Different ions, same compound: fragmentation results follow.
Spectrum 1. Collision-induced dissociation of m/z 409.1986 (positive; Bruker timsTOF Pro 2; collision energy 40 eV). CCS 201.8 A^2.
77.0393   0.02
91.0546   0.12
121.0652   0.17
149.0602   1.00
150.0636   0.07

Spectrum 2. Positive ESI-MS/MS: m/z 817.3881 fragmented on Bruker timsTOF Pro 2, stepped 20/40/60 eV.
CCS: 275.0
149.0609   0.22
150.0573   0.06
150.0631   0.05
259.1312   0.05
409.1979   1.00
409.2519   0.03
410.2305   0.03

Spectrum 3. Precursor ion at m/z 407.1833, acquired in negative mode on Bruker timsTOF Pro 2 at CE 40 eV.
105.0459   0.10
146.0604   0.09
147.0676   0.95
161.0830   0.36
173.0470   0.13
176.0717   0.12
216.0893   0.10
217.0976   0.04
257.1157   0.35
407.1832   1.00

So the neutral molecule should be 408.1913 from 409.1986 as [M+H]+; 408.1904 from 817.3881 as [2M+H]+; 408.1906 from 407.1833 as [M-H]-.
formula: C21H24N6O3
fragments: from the [M-H]- precursor, 257.1157 C12H13N6O-, 176.0717 C10H10NO2-, 173.0470 C8H5N4O-, 147.0676 C7H7N4-, 105.0459 C6H5N2-
smiles: COc1cc(C(=O)N2CCN(C(=O)c3nc4nc(C)cc(C)n4n3)CC2)ccc1C
